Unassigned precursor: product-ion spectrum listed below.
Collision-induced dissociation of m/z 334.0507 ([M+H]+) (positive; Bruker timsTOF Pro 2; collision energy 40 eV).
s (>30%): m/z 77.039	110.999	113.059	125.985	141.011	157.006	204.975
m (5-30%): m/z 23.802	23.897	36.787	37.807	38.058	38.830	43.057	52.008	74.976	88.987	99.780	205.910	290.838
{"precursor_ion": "C13H17ClNO5S+", "formula": "C13H16ClNO5S", "smiles": "C=C(C)CC(NS(=O)(=O)c1ccc(OC)cc1Cl)C(=O)O"}
